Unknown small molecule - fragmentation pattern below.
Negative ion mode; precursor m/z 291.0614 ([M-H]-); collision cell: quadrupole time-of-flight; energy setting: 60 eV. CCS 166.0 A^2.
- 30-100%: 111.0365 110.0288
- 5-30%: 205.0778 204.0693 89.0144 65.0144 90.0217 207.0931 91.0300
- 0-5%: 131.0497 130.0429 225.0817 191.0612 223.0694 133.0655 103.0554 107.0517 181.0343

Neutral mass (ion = [M-H]-): 291.0614 + 1.0073 = 292.0687 Da.
formula_candidates=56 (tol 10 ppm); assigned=C14H13FN2O2S; error=+1.7 ppm; rdbe=9
Diagnostic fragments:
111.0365 C5H4FN2-, loss of C9H8O2S
91.0300 C5H3N2-, loss of C9H9FO2S
90.0217 C5H2N2-, loss of C9H10FO2S
89.0144 C5HN2-, loss of C9H11FO2S
Fragment-to-structure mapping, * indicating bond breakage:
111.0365 *Nc1ccncc1F
91.0300 *Nc1ccncc1*
90.0217 *Nc1ccncc1*
89.0144 *Nc1ccncc1*
The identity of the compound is O=S(=O)(Nc1ccncc1F)c1ccc2c(c1)CCC2, formula C14H13FN2O2S.
